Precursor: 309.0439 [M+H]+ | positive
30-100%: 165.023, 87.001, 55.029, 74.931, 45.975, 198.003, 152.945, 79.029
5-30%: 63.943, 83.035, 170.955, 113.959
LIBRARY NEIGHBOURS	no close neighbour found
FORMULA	C8H8N10S2
FRAGMENTS	83.035 C2H3N4+; 79.029 C4H3N2+
SMILES	n1nc(Sc2nnnn2C)ccc1Sc1nnnn1C
INSTRUMENT	Orbitrap ID-X, MSn scans merged into one pseudo-MS2
COLLISION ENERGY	NCE 15/20/40/60 merged
